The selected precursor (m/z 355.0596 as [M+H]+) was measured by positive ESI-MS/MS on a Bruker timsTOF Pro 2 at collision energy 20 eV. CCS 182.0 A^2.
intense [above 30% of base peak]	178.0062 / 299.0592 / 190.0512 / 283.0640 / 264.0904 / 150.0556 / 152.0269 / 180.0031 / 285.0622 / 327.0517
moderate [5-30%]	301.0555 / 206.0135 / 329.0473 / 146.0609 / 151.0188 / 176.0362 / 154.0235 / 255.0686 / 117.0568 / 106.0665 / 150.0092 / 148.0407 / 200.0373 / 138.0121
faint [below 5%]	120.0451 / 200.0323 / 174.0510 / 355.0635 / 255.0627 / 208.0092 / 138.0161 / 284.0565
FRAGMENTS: 150.0556 C8H8NO2+; 148.0407 C8H6NO2+; 120.0451 C7H6NO+; 106.0665 C7H8N+
FORMULA: C17H11ClN4O3
RDBE: 14
SMILES: O=C(Nc1ccc2c(c1)C(=O)OC2)c1cn(-c2cccc(Cl)c2)nn1
